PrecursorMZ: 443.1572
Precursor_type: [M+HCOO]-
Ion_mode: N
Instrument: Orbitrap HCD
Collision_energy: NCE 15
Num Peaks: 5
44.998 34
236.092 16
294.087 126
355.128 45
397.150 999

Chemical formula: C20H22N4O5. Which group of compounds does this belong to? Phenylpropanoids and polyketides > Depsides and depsidones. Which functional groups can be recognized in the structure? ester; amide; guanidine; benzene ring. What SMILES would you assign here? CN(C)C(=O)COC(=O)Cc1ccc(OC(=O)c2ccc(N=C(N)N)cc2)cc1. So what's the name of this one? Camostat Mesilate.
